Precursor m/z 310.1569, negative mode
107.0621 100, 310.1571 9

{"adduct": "[M-H]-", "candidate_formulas": "C10H23ClFN7O (+1.6 ppm), C18H21N3O2 (+2.6 ppm), C8H22FN9OS (-3.3 ppm), C17H26ClNO2 (-3.3 ppm); 25 CHNOPSFCl formulas within 10 ppm", "formula": "C18H21N3O2", "rdbe": "10", "smiles": "Cc1ccncc1NC(=O)NCC1CCOC1c1ccccc1", "instrument": "Bruker timsTOF Pro 2", "collision_energy": "20 eV", "ccs": "179.7"}
